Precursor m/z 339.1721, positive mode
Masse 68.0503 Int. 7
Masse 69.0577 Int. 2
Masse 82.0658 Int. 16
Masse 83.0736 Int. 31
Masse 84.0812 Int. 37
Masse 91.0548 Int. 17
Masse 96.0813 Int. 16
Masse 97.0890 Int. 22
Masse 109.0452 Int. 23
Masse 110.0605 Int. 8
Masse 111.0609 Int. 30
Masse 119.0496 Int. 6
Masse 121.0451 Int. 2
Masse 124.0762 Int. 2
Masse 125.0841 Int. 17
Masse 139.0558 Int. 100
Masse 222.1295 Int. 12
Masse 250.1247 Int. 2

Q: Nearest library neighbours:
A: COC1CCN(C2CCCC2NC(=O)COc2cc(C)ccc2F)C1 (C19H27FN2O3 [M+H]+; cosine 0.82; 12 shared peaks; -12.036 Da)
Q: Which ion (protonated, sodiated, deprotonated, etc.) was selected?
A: [M+H]+
Q: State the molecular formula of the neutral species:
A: C17H23FN2O4
Q: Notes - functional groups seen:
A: carboxylic acid, amide, tertiary amine, benzene ring, piperidine, aryl fluoride
Q: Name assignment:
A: 2-({1-[2-(2-fluoro-5-methylphenoxy)acetyl]piperidin-4-yl}(methyl)amino)acetic acid
Q: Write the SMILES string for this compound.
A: Cc1ccc(F)c(OCC(=O)N2CCC(N(C)CC(=O)O)CC2)c1
Q: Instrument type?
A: Bruker timsTOF Pro 2
Q: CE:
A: 40 eV
Q: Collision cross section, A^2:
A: 178.8
